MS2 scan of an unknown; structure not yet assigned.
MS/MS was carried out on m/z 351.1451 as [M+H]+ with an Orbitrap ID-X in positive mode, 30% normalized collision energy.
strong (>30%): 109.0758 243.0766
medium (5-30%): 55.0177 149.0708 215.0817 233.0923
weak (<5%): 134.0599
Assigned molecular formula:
C19H18N4O3
Annotated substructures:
amide; methoxy; benzene ring; pyridine; pyrimidine
Which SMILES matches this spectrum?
COc1ccc(-c2cc(=O)n(CC(=O)Nc3cccc(C)n3)cn2)cc1
